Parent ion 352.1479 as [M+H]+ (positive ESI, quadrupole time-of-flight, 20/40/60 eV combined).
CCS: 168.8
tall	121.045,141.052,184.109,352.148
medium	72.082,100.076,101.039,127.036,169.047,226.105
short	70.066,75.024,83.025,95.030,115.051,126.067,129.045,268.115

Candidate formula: C17H19F2N3O3. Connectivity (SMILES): n1c(C)noc1C1CN(C(=O)CCc2cc(F)ccc2F)CC(C)O1.
